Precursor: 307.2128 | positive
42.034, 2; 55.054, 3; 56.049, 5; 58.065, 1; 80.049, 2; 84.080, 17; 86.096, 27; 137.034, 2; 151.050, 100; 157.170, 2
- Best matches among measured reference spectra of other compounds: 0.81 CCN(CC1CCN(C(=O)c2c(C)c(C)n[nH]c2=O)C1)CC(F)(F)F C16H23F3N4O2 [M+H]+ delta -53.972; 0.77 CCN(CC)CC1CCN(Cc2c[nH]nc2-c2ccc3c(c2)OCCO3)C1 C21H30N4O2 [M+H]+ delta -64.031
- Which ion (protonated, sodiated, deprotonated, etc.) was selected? [M+H]+
- Neutral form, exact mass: 306.2056
- Deduce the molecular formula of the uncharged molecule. C16H26N4O2
- Formula, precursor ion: C16H27N4O2+
- Write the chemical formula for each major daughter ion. 151.050 C7H7N2O2+; 86.096 C5H12N+; 84.080 C5H10N+
- How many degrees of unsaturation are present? 6
- 2D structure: c1c(NC(=O)N2CCC(CN(CC)CC)C2)ccn(C)c1=O
- MS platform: Orbitrap ID-X
- Which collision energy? NCE 60
